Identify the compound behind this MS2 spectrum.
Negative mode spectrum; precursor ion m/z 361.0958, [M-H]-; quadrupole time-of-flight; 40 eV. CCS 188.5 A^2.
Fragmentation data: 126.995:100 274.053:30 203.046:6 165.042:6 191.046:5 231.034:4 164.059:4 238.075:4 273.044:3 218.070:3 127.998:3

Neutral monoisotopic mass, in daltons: 362.1033
Detected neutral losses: C4H8O2 (C4H8O2) to 273.044
What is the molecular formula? C18H19ClN2O4
How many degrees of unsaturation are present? 10
Enter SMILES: COc1ccc(NC(C)=O)cc1NC(=O)C(C)Oc1cccc(Cl)c1
